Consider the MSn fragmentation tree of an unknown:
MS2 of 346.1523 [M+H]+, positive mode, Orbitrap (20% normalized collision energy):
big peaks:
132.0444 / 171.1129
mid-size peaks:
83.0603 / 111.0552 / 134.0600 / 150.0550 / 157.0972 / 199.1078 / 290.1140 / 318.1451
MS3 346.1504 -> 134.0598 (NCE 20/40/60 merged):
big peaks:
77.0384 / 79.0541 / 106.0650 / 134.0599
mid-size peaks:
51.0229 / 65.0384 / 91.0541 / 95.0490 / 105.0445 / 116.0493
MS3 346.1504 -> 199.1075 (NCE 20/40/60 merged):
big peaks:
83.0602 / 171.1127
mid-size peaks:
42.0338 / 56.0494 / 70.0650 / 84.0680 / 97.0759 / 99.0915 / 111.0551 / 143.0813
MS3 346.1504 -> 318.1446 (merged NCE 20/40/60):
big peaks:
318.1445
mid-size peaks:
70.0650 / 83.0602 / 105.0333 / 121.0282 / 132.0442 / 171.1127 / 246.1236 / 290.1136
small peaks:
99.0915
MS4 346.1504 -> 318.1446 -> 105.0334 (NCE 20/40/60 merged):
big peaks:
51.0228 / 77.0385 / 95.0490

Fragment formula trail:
C16H20N5O4+ -(C7H5N3O)-> C9H15N2O3+
C16H20N5O4+ -(N2)-> C16H20N3O4+
Formula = C16H19N5O4
Smiles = CCOC(=O)N1CCN(C(=O)Cn2nnc3ccccc3c2=O)CC1
